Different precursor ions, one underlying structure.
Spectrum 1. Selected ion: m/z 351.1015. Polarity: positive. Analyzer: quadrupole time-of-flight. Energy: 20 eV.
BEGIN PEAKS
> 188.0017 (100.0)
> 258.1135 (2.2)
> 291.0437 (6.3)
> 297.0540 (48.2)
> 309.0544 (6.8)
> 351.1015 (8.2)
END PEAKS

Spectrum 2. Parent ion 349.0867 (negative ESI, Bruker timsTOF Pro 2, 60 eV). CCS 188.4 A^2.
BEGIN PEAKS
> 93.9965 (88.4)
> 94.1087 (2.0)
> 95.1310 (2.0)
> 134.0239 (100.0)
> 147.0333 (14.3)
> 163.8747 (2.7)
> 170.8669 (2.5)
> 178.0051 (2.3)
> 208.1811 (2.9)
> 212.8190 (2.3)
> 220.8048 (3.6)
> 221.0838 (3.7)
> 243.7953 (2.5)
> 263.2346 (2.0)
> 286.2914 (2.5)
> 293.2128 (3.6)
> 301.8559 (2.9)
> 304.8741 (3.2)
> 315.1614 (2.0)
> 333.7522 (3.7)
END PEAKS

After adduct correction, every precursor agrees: 350.0942 from 351.1015 as [M+H]+; 350.0940 from 349.0867 as [M-H]-.
- Which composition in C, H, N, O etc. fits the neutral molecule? C16H18N2O5S
- Main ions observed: from the [M-H]- precursor, 147.0333 C8H5NO2-, 134.0239 C7H4NO2-, 93.9965 CH4NO2S-
- Proposed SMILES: CNS(=O)(=O)c1cc(C(=O)Nc2ccccc2OCC2CC2)co1
